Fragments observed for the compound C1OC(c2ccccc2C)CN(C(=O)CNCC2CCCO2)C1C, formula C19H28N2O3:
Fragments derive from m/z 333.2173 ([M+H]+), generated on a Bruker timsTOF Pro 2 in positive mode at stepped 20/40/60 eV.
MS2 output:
333.2176 (999) [C19H29N2O3+]; 114.0917 (530) [C6H12NO+]; 192.1389 (435) [C12H18NO+]; 70.0654 (87) [C4H8N+]; 134.0968 (85) [C9H12N+]; 117.0705 (31) [C9H9+]; 220.1334 (25) [C13H18NO2+]; 85.0650 (24) [C5H9O+]; 96.0809 (24) [C6H10N+]
